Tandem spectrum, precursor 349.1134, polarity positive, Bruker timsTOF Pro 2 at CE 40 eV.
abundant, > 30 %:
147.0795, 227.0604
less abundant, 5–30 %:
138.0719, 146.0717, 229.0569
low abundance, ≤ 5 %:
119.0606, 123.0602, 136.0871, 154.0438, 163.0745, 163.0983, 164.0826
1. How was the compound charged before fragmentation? [M+H]+
2. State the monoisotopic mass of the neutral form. 348.1056
3. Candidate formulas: C16H17FN4O2S (+1.4 ppm), C15H19ClF6 (-5.2 ppm), C15H21FO6S (+5.3 ppm), C20H17N2O2P (+9.6 ppm); 99 CHNOPSFCl formulas within 10 ppm
4. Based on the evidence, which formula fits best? C16H17FN4O2S
5. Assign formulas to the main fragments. 146.0717 C8H8N3+, 138.0719 C8H9FN+
6. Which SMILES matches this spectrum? Cc1nn(C)c2ncc(S(=O)(=O)NC(C)c3cccc(F)c3)cc12
